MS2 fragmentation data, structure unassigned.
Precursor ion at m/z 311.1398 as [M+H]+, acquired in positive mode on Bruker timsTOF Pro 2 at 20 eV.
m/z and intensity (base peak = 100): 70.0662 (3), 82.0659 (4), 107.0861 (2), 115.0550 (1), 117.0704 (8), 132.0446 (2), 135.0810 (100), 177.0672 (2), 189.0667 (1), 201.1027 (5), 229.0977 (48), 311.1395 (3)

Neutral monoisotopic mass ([M+H]+): 311.1398 - 1.0073 = 310.1325 Da
Filtering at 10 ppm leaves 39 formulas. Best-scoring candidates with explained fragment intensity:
C11H18N8OS +0.3 ppm, 100%
C18H18N2O3 +2.5 ppm, 100%
C13H19ClN6O +5.3 ppm, 100%
C12H19N6O2P +5.8 ppm, 100%
Parsimony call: C18H18N2O3 (+2.5 ppm, RDBE 11) beats C11H18N8OS, which covers the fragments equally but needs more heteroatom kinds.
Which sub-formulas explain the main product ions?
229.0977 C13H13N2O2+, loss of C5H6O
201.1027 C12H13N2O+, loss of C6H6O2
135.0810 C9H11O+, loss of C9H8N2O2
117.0704 C9H9+, loss of C9H10N2O3
82.0659 C5H8N+, loss of C13H11NO3
70.0662 C4H8N+, loss of C14H11NO3; pyrrolinium (proline/pyrrolidine immonium)
Which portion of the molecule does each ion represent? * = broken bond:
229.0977 *C1CCCN1C(=O)COc1ccccc1C#N
135.0810 *CCCC(*)c1ccc(C)o1
70.0662 *C1CCCN1*
So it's Cc1ccc(C2CCCN2C(=O)COc2ccccc2C#N)o1, which fits C18H18N2O3.
